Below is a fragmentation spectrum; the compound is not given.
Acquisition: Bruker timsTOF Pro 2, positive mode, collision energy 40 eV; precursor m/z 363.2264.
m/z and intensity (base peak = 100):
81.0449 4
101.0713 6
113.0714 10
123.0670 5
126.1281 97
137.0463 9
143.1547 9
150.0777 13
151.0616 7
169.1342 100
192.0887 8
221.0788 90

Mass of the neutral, [M+H]+ basis: 363.2264 - 1.0073 = 362.2191 Da
At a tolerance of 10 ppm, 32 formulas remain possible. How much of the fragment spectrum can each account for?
C18H29F3N2O2 +2.8 ppm, 98%
C16H26N8O2 +3.5 ppm, 100%
C20H30N2O4 -4.0 ppm, 100%
C21H28F2N2O +5.9 ppm, 94%
C15H30N4O6 +7.1 ppm, 94%
Fragment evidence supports C16H26N8O2 and C20H30N2O4 equally; accepted formula C16H26N8O2 at +3.5 ppm with RDBE 8.
Main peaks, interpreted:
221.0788 C8H9N6O2+, loss of C8H18N2
169.1342 C9H17N2O+, loss of C7H10N6O
150.0777 C6H8N5+, loss of C10H19N3O2
143.1547 C8H19N2+, loss of C8H8N6O2
137.0463 C5H5N4O+, loss of C11H22N4O
126.1281 C8H16N+, loss of C8H11N7O2
113.0714 C5H9N2O+, loss of C11H18N6O
Explained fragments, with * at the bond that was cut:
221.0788 *C(=O)Nc1nnn(Cc2noc(C)n2)c1C
169.1342 *C(=O)NC(C)CN1CCCCC1
143.1547 *NC(C)CN1CCCCC1
137.0463 *Cn1nnc(NC(*)=O)c1C
Verdict: Cc1nc(Cn2nnc(NC(=O)NC(C)CN3CCCCC3)c2C)no1 (formula C16H26N8O2).
